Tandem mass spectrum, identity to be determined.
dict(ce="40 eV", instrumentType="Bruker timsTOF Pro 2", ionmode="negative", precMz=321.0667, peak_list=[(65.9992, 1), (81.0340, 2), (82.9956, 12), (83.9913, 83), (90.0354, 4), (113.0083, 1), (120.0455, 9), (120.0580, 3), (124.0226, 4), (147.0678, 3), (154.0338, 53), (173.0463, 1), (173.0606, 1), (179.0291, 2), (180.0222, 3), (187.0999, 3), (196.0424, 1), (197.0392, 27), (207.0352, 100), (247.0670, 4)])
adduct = [M-H]-
formula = C13H14N4O4S
smiles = O=C(O)Cn1ccc(NC(=O)c2csc(C3CCCO3)n2)n1
name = 2-{3-[2-(oxolan-2-yl)-1,3-thiazole-4-amido]-1H-pyrazol-1-yl}acetic acid
